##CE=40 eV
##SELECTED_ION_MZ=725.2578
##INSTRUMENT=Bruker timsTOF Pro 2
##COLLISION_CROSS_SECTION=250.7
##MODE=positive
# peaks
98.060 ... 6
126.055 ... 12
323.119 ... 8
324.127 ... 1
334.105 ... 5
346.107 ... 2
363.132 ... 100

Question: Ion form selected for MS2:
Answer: [2M+H]+
Question: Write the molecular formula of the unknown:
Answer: C19H17F3N2O2
Question: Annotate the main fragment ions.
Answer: 363.132 C19H18F3N2O2+, 334.105 C18H15F3NO2+, 126.055 C6H8NO2+, 98.060 C5H8NO+
Question: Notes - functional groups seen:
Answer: amide; lactam; benzene ring; trifluoromethyl
Question: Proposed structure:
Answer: C1(C(=O)Nc2ccc(-c3ccccc3)c(C(F)(F)F)c2)CCC(=O)NC1
